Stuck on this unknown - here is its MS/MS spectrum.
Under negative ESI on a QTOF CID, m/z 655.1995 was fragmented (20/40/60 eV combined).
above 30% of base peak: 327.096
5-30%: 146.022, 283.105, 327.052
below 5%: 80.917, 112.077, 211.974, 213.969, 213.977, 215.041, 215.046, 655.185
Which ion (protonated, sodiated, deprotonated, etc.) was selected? [2M-H]-. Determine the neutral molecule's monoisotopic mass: 328.1035. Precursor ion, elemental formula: C30H29F6N4O6-. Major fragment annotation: 327.096 C15H14F3N2O3-. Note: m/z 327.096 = C15H14F3N2O3-. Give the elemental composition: C15H15F3N2O3. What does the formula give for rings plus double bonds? 8. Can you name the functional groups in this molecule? carboxylic acid; amide; pyridine; trifluoromethyl. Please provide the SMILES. O=C(NC1CC2CC(C(=O)O)CC21)c1cc(C(F)(F)F)ccn1.
